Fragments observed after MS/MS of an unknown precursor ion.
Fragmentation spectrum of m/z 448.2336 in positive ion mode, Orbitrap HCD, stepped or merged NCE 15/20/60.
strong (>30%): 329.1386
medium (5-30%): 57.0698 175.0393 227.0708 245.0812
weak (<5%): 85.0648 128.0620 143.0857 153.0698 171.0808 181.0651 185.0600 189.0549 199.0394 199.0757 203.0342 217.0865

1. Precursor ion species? [M+NH4]+
2. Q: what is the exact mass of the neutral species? 430.1992
3. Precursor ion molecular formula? C24H34NO7+
4. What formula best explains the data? C24H30O7
5. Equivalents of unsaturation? 10
6. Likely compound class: Phenylpropanoids and polyketides > Coumarins and derivatives > Pyranocoumarins
7. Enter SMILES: CC(C)CC(=O)OC1c2c(ccc3ccc(=O)oc23)OC(C)(C)C1OC(=O)CC(C)C
8. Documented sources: Glehnia littoralis
